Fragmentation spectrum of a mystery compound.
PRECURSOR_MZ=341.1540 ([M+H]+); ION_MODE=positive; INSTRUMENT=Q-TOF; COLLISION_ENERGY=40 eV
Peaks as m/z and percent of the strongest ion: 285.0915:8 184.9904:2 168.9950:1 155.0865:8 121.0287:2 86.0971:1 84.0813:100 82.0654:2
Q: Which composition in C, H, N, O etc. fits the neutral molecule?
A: C16H24N2O4S
Q: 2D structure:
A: CC(C)(C)N1CCC(NS(=O)(=O)c2ccc3c(c2)OCO3)CC1
